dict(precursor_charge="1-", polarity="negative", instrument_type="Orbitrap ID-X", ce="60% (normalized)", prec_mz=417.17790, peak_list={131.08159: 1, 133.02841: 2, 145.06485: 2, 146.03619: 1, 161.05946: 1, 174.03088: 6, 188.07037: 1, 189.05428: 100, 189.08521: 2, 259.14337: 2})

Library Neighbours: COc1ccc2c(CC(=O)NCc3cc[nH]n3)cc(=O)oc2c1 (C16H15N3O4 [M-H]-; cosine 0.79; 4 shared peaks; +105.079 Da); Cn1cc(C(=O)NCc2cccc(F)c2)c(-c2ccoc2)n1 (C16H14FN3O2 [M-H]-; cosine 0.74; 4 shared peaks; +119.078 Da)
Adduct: [M-H]-
Neutral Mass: 418.1852
Formula: C20H26N4O6
Smiles: CCc1cc(=O)oc2cc(OC(C)C(=O)NC(CCCN=C(N)N)C(=O)O)ccc12
Name: EiM08-08824
